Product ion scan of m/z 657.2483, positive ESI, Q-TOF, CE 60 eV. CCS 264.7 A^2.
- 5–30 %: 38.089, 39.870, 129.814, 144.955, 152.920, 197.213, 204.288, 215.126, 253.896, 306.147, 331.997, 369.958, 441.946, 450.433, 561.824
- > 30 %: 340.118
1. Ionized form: [2M+Na]+
2. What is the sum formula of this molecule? C17H20ClN3O
